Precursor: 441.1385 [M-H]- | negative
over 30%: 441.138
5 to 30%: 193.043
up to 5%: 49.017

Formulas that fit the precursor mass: C25H22N4O2S (-1.3 ppm), C12H18F4N10O4 (+2.1 ppm), C15H28F5N2O3PS (-4.7 ppm); 127 CHNOPSFCl formulas within 5 ppm
MolecularFormula: C25H22N4O2S
Annotated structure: c1(C(=O)Nc2sc3c(c2C(N)=O)CCN(C)C3)cc(-c2ccccc2)nc2ccccc12
Instrument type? Orbitrap ID-X
Collision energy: 20% (normalized)
